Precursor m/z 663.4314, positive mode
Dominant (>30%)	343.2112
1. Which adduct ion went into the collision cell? [2M+Na]+
2. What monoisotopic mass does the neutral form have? 320.2212
3. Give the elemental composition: C17H28N4O2
4. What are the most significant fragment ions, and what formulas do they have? 343.2112 C17H28N4NaO2+
5. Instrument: Bruker timsTOF Pro 2
6. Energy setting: 40 eV
7. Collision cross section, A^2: 248.7
